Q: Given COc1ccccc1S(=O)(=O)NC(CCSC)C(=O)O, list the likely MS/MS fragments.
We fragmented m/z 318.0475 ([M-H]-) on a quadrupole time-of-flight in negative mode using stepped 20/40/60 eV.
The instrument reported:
77.041 11 C6H5-
77.966 3 NO2S-
105.036 2 C7H5O-
107.039 6
107.051 11 C7H7O-
171.013 100 C7H7O3S-
186.024 31 C7H8NO3S-
270.045 12 C11H12NO5S-
318.050 74 C12H16NO5S2-
Ion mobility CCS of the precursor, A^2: 169.4
